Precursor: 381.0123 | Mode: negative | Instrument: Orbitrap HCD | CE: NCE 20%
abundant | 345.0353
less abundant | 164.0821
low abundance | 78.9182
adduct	[M+Cl]-
formula	C15H15BrN4O
fragments	345.0353 C15H14BrN4O-; 78.9182 Br-
groups	amide, benzene ring, pyrazole, aryl bromide
smiles	O=C(NN=Cc1ccc(Br)cc1)c1n[nH]c2c1CCCC2
